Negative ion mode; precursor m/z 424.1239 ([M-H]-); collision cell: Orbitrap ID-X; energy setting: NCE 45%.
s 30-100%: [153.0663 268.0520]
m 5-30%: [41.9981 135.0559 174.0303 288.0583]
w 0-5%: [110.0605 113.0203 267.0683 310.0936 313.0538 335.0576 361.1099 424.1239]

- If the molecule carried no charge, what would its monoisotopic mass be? 425.1299
- Proposed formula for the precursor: C21H16F2N5O3-
- Annotated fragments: 174.0303 C8H4N3O2-, 135.0559 C7H7N2O-, 41.9981 CNO-
- Ion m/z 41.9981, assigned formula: CNO-
- Going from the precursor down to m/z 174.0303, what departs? C13H12F2N2O
- Can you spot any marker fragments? 41.9981 = cyanate
- Formula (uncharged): C21H17F2N5O3
- Degree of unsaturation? 15
- Can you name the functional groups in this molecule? amide; benzene ring; furan; pyrazole; pyrimidine; aryl fluoride
- Suggested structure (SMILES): CC(C)c1cc(=O)nc(-n2nc(-c3ccco3)cc2NC(=O)c2ccc(F)cc2F)[nH]1
